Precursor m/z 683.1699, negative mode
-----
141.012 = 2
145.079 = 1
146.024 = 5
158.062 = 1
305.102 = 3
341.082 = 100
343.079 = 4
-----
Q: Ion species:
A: [2M-H]-
Q: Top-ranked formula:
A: C17H15ClN4O2
Q: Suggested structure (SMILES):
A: c1cc(O)cc(Cl)c1CC(=O)NCc1cn(-c2ccccc2)nn1
Q: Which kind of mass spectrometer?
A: Bruker timsTOF Pro 2
Q: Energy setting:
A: 20/40/60 eV combined
Q: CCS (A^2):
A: 239.6
